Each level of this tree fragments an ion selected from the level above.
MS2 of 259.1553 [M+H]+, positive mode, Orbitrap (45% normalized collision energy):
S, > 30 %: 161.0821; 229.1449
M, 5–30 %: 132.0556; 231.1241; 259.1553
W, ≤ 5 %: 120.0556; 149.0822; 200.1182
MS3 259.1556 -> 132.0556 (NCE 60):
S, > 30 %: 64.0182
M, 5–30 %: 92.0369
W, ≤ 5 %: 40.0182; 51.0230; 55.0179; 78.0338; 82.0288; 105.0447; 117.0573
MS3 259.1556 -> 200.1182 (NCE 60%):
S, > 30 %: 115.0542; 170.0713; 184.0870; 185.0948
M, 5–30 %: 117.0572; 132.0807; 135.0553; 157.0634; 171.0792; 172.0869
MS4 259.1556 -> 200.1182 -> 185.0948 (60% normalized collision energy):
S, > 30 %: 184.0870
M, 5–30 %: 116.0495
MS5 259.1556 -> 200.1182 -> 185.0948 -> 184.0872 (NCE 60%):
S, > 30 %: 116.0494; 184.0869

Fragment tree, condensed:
C14H19N4O+ -(C7H13NO)-> C7H6N3+
C14H19N4O+ -(C2H5NO)-> C12H14N3+ -(CH3)-> C11H11N3+ -(H)-> C11H10N3+
- Elemental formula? C14H18N4O
- SMILES: c1cc2c(N3CCC4(CCO4)CC3)nc(C)nc2[nH]1
